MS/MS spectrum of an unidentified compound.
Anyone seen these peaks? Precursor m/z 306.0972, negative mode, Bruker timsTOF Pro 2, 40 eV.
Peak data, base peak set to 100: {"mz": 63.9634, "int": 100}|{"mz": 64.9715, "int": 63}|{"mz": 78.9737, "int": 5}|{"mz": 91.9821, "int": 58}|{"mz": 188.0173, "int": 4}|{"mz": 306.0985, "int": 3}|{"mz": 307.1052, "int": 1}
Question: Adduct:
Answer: [M-H]-
Question: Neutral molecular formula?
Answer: C16H18FNO2S
Question: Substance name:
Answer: 1-(4-fluorophenyl)-N-(3-phenylpropyl)methanesulfonamide
Question: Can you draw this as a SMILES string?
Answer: O=S(=O)(Cc1ccc(F)cc1)NCCCc1ccccc1
